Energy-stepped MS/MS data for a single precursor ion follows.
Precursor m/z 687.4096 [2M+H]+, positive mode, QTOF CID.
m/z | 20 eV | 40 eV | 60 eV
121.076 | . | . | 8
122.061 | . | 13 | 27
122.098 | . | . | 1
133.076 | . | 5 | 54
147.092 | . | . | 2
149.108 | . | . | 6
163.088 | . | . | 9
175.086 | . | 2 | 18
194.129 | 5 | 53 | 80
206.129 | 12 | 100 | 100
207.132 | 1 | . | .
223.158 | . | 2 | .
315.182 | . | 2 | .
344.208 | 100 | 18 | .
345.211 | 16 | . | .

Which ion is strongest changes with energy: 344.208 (C18H26N5O2+) at the low end, 206.129 (C11H16N3O+) at the high end.
FORMULA	C18H25N5O2
SMILES	CCc1[nH]ccc1C(=O)NCC1CCC(=O)N(C)C1c1cnn(C)c1
